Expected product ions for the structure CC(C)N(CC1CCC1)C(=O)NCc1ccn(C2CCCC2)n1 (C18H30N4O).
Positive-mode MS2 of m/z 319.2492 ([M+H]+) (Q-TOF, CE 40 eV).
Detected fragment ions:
149.1080	100
81.0458	59
128.1443	12
124.0515	4
69.0711	4
86.0606	3
CCS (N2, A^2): 181.7
